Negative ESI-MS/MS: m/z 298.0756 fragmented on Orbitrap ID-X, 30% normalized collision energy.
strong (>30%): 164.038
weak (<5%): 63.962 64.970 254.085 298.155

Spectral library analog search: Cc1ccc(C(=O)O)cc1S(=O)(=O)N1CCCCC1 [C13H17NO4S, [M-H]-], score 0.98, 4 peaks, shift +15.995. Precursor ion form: [M-H]-. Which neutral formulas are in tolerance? C13H17NO5S (+0.4 ppm), C16H14ClN3O (+1.1 ppm), C13H15ClFN3O2 (-2.7 ppm), C8H18ClN5O3S (+3.3 ppm), C14H13N5OS (-4.0 ppm); 19 CHNOPSFCl formulas within 5 ppm. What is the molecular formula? C13H17NO5S. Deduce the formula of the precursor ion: C13H16NO5S-. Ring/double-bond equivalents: 6. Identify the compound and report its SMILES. Cc1c(C(=O)O)cccc1S(=O)(=O)N1CCOC(C)C1.
